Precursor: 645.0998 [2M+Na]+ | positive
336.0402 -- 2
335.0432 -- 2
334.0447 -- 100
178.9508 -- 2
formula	C10H12F3N3O3S
instrument	Bruker timsTOF Pro 2
collision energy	40 eV
ccs	274.2
